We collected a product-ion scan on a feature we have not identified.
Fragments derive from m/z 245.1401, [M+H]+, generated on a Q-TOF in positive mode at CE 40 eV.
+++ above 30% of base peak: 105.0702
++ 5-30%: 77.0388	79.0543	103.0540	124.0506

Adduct [M+H]+ -> M = 245.1401 - 1.0073 = 244.1328 Da
At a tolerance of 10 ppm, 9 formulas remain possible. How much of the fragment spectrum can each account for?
C5H18ClFN8 +0.5 ppm, 92%
C13H16N4O +1.7 ppm, 100%
C10H17FN4O2 -3.0 ppm, 92%
The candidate C13H16N4O wins on explained fragment intensity; error +1.7 ppm, RDBE 8.
Fragment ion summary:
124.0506 C5H6N3O+, loss of C8H11N
105.0702 C8H9+, loss of C5H8N4O
103.0540 C8H7+, loss of C5H10N4O
79.0543 C6H7+, loss of C7H10N4O
77.0388 C6H5+, loss of C7H12N4O; phenyl
Substructure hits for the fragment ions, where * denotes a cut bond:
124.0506 *C(=O)c1n[nH]c(C)c1N
105.0702 *Cc1ccccc1C
103.0540 *Cc1ccccc1C
79.0543 *c1ccccc1*
Structure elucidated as C(NC(=O)c1n[nH]c(C)c1N)c1ccccc1C; its formula is C13H16N4O.
